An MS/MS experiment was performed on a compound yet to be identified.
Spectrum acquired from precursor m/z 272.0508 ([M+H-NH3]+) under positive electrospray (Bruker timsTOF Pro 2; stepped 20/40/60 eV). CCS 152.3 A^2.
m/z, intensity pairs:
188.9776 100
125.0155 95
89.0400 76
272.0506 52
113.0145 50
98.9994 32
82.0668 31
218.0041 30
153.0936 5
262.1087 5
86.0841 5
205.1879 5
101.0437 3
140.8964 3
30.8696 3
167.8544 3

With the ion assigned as [M+H-NH3]+, the free molecule has mass 272.0508 + 16.0193 = 288.0701.
51 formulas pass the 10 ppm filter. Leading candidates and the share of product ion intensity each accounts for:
C12H17ClN2O2S +0.5 ppm, 92%
C7H14F2N4O4S -1.1 ppm, 94%
C10H13FN4O3S +2.9 ppm, 94%
Both C12H17ClN2O2S and C7H14F2N4O4S annotate the same product ions, yet the formula is C12H17ClN2O2S (+0.5 ppm, RDBE 5).
MS2 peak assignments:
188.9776 C7H6ClO2S+, loss of C5H9N
125.0155 C7H6Cl+, loss of C5H9NO2S; chlorobenzyl
113.0145 C6H6Cl+, loss of C6H9NO2S
89.0400 C7H5+, loss of C5H10ClNO2S
82.0668 C5H8N+, loss of C7H7ClO2S
Structural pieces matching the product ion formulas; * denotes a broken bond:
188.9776 *S(=O)(=O)c1ccc(Cl)cc1C
125.0155 *c1ccc(Cl)cc1C
113.0145 *c1ccc(Cl)cc1*
89.0400 *c1ccc(*)c(C)c1
Taken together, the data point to Cc1cc(Cl)ccc1S(=O)(=O)N1CCCC(N)C1 (C12H17ClN2O2S).
